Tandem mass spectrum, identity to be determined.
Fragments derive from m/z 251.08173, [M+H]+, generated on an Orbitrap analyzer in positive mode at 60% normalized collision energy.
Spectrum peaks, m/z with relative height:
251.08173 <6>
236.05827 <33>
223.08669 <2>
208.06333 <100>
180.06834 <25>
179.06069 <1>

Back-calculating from [M+H]+, 251.08173 - 1.0073 yields a neutral mass of 250.0745 Da.
We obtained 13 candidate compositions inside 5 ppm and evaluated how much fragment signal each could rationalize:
C6H12FN6O2P +0.5 ppm, 100%
C8H15F4O2P -0.5 ppm, 84%
C15H10N2O2 +0.9 ppm, 100%
Fragment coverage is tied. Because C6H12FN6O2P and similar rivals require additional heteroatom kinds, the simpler C15H10N2O2 is chosen (+0.9 ppm; RDBE 12).
Identify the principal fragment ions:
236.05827 C14H8N2O2+, loss of a methyl radical (CH3)
208.06333 C13H8N2O+, loss of C2H3O
Which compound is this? 9-Methoxycanthin-6-one, C15H10N2O2, SMILES COc1ccc2c3ccnc4ccc(=O)n(c2c1)c43.
Isomeric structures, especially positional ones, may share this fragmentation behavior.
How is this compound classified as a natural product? Alkaloids; Tryptophan alkaloids; Carboline alkaloids
